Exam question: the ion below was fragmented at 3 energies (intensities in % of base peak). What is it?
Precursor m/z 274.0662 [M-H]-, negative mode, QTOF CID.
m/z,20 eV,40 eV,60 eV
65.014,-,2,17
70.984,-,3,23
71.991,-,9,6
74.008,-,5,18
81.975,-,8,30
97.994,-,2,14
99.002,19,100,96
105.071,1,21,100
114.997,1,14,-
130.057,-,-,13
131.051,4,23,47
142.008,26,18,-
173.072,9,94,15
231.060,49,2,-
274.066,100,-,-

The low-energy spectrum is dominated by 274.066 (C13H12N3O2S-), the high-energy spectrum by 105.071 (C8H9-).
1. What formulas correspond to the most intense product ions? 231.060 C12H11N2OS-; 142.008 C4H4N3OS-; 131.051 C9H7O-; 105.071 C8H9-; 99.002 C3H3N2S-; 97.994 C3H2N2S-; 81.975 C3NS-
2. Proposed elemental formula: C13H13N3O2S
3. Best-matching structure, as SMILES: c1sc(NC(=O)Cc2ccccc2C)nc1C(N)=O
